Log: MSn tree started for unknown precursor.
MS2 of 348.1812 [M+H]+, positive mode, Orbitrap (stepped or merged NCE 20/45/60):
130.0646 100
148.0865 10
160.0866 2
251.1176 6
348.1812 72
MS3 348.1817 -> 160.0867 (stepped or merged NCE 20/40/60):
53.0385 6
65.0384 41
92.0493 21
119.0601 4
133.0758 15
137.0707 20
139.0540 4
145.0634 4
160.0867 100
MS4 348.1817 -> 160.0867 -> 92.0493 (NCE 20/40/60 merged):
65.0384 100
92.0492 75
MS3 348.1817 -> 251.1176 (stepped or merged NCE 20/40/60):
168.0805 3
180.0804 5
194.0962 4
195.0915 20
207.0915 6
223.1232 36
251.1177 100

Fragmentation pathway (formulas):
C20H22N5O+ -(C11H12N2O)-> C9H10N3+
{"formula": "C20H21N5O", "smiles": "Cc1cc2ncc(CCCNC(=O)Cn3ccc4ccccc43)cn2n1"}
